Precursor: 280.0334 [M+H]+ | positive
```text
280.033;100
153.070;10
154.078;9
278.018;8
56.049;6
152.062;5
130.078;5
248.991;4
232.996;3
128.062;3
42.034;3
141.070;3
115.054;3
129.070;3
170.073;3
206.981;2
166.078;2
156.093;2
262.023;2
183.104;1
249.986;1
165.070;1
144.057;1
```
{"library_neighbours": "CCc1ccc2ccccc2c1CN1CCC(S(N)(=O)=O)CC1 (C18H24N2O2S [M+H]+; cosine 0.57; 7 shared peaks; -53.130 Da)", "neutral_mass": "279.0259", "formula": "C13H14BrNO", "smiles": "O=C1c2cc(Br)ccc2CC12CCNCC2", "instrument": "Orbitrap ID-X, MSn scans merged into one pseudo-MS2", "collision_energy": "stepped or merged NCE 20/40/60"}
